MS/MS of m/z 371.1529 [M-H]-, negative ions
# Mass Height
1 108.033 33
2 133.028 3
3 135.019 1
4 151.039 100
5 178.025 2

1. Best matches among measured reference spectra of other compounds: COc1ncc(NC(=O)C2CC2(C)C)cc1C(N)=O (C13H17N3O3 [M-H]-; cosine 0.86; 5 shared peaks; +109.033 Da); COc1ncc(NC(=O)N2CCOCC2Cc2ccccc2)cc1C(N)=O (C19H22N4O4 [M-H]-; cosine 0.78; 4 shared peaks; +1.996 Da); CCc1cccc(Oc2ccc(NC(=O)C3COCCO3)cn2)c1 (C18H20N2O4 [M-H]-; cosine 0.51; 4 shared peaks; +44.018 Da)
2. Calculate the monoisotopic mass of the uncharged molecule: 372.1598
3. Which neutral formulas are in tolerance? C18H29Cl2F3 (+0.9 ppm), C19H21FN4O3 (+1.1 ppm), C11H28N6O4S2 (-3.1 ppm), C12H26FN4O6P (+7.5 ppm); 82 CHNOPSFCl formulas within 10 ppm
4. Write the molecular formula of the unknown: C19H21FN4O3
5. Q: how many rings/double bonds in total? 11
6. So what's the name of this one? 5-({2-[(3-fluorophenyl)methyl]pyrrolidine-1-carbonyl}amino)-2-methoxypyridine-3-carboxamide
7. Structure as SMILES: COc1ncc(NC(=O)N2CCCC2Cc2cccc(F)c2)cc1C(N)=O
8. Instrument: Bruker timsTOF Pro 2
9. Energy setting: 60 eV
10. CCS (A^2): 196.0
